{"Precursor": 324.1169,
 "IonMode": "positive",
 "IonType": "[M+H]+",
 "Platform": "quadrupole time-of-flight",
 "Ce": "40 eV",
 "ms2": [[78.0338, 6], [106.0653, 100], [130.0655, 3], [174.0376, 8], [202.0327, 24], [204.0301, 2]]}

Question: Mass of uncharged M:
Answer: 323.1092
Question: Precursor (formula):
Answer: C18H18N3OS+
Question: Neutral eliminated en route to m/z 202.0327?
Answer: C7H10N2
Question: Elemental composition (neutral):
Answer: C18H17N3OS
Question: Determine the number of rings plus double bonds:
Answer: 12
Question: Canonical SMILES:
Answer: Cc1ccc(-c2nc(C(=O)NCCc3ccccn3)cs2)cc1
